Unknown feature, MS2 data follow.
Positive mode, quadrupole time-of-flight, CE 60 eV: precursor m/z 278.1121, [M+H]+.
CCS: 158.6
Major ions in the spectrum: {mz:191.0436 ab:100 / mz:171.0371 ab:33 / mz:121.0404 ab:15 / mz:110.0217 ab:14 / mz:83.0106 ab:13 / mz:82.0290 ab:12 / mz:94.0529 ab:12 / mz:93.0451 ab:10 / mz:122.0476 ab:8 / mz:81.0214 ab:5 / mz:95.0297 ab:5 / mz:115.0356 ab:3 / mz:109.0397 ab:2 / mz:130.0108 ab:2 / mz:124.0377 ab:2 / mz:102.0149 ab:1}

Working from [M+H]+: M = 278.1121 - 1.0073 = 277.1048 Da.
Formula: C11H14F3N3O2, +3.7 ppm, RDBE 5 (one of 20 candidates at 10 ppm).
How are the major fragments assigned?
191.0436 C7H6F3N2O+, loss of C4H9NO
94.0529 C5H6N2+, loss of C6H9F3NO2
93.0451 C5H5N2+, loss of C6H10F3NO2
83.0106 C2H2F3+, loss of C9H13N3O2
82.0290 C4H4NO+, loss of C7H11F3N2O
The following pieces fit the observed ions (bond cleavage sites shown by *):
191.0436 *C(=O)c1cn(CC(F)(F)F)nc1C
94.0529 *Cn1cc(*)c(C)n1
93.0451 *Cn1cc(*)c(C)n1
83.0106 *CC(F)(F)F
Result: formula C11H14F3N3O2, SMILES Cc1nn(CC(F)(F)F)cc1C(=O)N1CCC(O)C1
